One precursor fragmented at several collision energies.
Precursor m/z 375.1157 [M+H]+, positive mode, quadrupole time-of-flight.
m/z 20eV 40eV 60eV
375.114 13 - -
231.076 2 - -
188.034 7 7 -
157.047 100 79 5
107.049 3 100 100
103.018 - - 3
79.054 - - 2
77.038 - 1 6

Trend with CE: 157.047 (C8H7F2O+) dominant early, 107.049 (C7H7O+) dominant late.
Question: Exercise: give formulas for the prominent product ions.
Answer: 157.047 C8H7F2O+, 107.049 C7H7O+
Question: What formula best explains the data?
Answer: C19H16F2N2O4
Question: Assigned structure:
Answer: CN(Cc1ccc(OC(F)F)cc1)C(=O)c1ccc2c(c1)C(=O)N(C)C2=O
